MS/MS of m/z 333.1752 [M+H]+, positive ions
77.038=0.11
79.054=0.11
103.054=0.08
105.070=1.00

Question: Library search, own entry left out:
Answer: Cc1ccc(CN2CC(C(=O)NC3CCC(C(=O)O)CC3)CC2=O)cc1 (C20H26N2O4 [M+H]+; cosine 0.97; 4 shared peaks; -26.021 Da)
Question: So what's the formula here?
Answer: C17H24N4OS
Question: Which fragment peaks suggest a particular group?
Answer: 77.038 = phenyl
Question: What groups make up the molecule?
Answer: amide; tertiary amine; benzene ring
Question: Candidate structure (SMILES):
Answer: Cc1cccc(CN(C)CC(=O)Nc2nnc(CC(C)C)s2)c1
Question: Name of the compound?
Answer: 2-{methyl[(3-methylphenyl)methyl]amino}-N-[5-(2-methylpropyl)-1,3,4-thiadiazol-2-yl]acetamide
Question: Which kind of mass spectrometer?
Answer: Bruker timsTOF Pro 2
Question: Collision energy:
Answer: 60 eV
Question: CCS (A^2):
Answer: 188.3
